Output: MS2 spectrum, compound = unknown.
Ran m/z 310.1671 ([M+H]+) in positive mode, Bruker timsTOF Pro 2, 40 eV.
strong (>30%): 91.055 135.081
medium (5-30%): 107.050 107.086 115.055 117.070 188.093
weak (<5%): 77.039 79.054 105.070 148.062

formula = C17H19N5O
smiles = CCOc1ccccc1CNc1ncnc2c1ncn2C1CC1
